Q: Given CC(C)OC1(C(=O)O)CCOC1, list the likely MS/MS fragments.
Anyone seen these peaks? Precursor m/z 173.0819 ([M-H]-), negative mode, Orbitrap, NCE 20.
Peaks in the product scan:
43.0185	5 [C2H3O-]
57.0341	42 [C3H5O-]
59.0498	61 [C3H7O-]
101.0245	3 [C4H5O3-]
131.0349	4 [C5H7O4-]
173.0817	100 [C8H13O4-]
